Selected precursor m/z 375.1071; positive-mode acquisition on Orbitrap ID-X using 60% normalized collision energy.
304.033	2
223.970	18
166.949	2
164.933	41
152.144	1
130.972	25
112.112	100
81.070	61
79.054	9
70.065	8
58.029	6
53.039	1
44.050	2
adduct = [M+H]+
neutral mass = 374.0986
formula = C17H24Cl2N2OS
precursor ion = C17H25Cl2N2OS+
smiles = C1CCCN1C1CCCCC1N(C)C(=O)Cc1cc(Cl)sc1Cl
